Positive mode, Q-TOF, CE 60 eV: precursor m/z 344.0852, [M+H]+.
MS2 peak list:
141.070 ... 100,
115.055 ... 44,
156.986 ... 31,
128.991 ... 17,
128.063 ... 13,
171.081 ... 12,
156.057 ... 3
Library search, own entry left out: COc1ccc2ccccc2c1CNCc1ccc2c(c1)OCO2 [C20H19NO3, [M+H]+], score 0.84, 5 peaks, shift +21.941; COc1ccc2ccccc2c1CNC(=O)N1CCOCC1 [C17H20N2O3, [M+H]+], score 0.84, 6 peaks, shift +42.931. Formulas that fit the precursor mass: C19H15ClFNO2 (+1.1 ppm), C22H14ClNO (+4.5 ppm), C11H19ClF5NOS (-4.9 ppm); 92 CHNOPSFCl formulas within 10 ppm. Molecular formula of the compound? C19H15ClFNO2. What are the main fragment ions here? 156.986 C7H3ClFO+; 128.991 C6H3ClF+; 128.063 C10H8+. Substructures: amide; methoxy; benzene ring; aryl fluoride; aryl chloride. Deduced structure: COc1ccc2ccccc2c1CNC(=O)c1ccc(F)cc1Cl.
